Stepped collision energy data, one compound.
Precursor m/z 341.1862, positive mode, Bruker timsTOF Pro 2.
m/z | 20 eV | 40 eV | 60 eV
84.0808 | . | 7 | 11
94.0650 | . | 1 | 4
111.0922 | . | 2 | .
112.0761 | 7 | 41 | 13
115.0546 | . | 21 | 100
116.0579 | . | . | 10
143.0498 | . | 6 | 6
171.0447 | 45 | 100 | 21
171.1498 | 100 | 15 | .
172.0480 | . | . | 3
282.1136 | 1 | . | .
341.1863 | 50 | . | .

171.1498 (C9H19N2O+) is most intense at low collision energy but is overtaken by 115.0546 (C9H7+) at high collision energy.
Ionization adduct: [M+H]+. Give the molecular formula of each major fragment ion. 171.1498 C9H19N2O+, 171.0447 C11H7O2+, 115.0546 C9H7+, 112.0761 C6H10NO+, 84.0808 C5H10N+. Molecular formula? C20H24N2O3. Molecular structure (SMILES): CC(C)NC(=O)C1CCN(C(=O)c2cc3ccccc3cc2O)CC1.
